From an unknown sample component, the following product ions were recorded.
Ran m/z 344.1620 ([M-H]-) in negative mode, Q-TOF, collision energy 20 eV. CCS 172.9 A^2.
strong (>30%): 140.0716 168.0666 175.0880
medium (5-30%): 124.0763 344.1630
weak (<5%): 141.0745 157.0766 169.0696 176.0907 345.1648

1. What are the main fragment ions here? 175.0880 C10H11N2O-, 168.0666 C8H10NO3-, 157.0766 C10H9N2-, 140.0716 C7H10NO2-, 124.0763 C7H10NO-
2. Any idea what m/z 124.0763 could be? C7H10NO-
3. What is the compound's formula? C18H23N3O4
4. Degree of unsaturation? 9
5. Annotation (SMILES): CC1(C)C(=O)Nc2ccccc2N1C(=O)CN1CCCC(C(=O)O)C1
